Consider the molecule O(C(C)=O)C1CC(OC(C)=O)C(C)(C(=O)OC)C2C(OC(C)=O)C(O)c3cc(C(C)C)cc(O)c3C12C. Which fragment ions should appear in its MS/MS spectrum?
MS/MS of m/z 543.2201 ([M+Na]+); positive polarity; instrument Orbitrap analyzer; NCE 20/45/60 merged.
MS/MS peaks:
M/Z|I(rel)|Annotation
193.101|4|
196.089|4|C14H12O+
211.112|31|C15H15O+
221.098|3|
222.104|6|C16H14O+
224.083|4|C15H12O2+
237.127|4|
238.099|6|C16H14O2+
239.107|27|C16H15O2+
249.091|4|
253.159|6|
263.143|4|
281.154|23|
291.139|4|
363.157|10|C21H24NaO4+
423.178|6|C23H28NaO6+
483.200|10|C25H32NaO8+
543.221|100|C27H36NaO10+
